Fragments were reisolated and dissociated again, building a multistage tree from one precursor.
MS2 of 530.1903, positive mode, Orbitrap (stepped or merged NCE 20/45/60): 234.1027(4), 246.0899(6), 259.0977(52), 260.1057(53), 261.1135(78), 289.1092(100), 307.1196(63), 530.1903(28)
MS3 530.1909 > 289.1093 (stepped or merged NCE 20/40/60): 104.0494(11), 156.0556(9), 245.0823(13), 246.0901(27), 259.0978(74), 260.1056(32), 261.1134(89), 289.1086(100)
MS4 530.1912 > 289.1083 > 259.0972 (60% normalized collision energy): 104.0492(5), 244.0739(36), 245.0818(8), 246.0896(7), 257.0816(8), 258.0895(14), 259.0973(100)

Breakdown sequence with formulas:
C28H23F3N7O+ -(C11H10F3N3)-> C17H13N4O+ -(CH2O)-> C16H11N4+
ADDUCT	[M+H]+
FORMULA	C28H22F3N7O
CLASS	Benzenoids > Benzene and substituted derivatives > Anilides
SMILES	Cc1cn(-c2cc(NC(=O)c3ccc(C)c(Nc4nccc(-c5cccnc5)n4)c3)cc(C(F)(F)F)c2)cn1
NAME	Nilotinib
